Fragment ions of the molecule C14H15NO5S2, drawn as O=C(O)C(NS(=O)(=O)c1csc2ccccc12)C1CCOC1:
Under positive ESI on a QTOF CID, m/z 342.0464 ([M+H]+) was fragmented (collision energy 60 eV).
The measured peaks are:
big peaks at m/z 89.0393,133.0113,121.0112,149.0060.
mid-size peaks at m/z 83.0496,82.0659.
small peaks at m/z 100.0756.
Ion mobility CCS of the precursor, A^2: 168.3
